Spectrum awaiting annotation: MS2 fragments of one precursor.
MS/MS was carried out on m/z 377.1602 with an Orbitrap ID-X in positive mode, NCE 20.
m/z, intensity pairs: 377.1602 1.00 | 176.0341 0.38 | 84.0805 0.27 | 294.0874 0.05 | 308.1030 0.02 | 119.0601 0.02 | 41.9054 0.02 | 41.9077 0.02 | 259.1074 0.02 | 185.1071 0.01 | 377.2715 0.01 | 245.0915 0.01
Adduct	[M+H]+
Formula	C21H20N4O3
Smiles	O=C1COc2ccc(C(=O)N3CCCCC3c3nc4ccccc4[nH]3)cc2N1
